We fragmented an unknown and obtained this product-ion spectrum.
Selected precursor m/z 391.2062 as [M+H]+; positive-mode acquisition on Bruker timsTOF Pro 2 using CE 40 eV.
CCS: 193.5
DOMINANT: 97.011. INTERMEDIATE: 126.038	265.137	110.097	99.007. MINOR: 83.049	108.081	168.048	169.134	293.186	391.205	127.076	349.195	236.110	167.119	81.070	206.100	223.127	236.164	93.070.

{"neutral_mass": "390.1977", "precursor_ion": "C21H31N2O3S+", "fragments": "265.137 C14H21N2OS+, 169.134 C9H17N2O+, 168.048 C8H10NOS+, 126.038 C6H8NS+, 110.097 C7H12N+, 108.081 C7H10N+, 97.011 C5H5S+, 83.049 C5H7O+", "formula": "C21H30N2O3S", "rdbe": "8", "groups": "amide, piperidine, thiophene", "smiles": "CC(=O)N(Cc1ccsc1)C1CC12CCN(C(=O)CCC1CCOC1)CC2"}
